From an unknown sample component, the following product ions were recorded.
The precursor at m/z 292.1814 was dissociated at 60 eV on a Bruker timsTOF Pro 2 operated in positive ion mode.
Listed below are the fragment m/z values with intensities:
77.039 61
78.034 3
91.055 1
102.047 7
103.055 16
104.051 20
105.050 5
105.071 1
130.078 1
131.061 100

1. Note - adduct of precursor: [M+H]+
2. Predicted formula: C19H21N3
3. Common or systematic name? 6-{[3-(2-methylphenyl)pyrrolidin-1-yl]methyl}-1H-indazole
4. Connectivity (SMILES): Cc1ccccc1C1CCN(Cc2ccc3cn[nH]c3c2)C1
